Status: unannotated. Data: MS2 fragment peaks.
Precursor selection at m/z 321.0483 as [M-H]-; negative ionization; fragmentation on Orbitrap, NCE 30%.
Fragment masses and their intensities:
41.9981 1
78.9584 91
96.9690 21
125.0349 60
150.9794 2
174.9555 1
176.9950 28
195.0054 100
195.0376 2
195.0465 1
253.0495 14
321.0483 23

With [M-H]- as the ion type, we get M = 321.0483 + 1.0073 = 322.0556.
formula_candidates=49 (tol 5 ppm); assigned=C10H15N2O8P; error=-3.2 ppm; rdbe=5
Peak-by-peak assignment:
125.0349 C5H5N2O2-, loss of C5H9O6P
96.9690 H2O4P-, loss of C10H12N2O4; dihydrogen phosphate
78.9584 O3P-, loss of C10H14N2O5; metaphosphate
Bond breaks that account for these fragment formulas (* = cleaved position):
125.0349 *n1cc(C)c(=O)[nH]c1=O
96.9690 *OP(=O)(O)O
78.9584 *P(=O)(O)O
Hit: 5'-Thymidylic acid, C10H15N2O8P, Cc1cn(C2CC(O)C(COP(=O)(O)O)O2)c(=O)[nH]c1=O
Biosynthetic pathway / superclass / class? Carbohydrates > Nucleosides
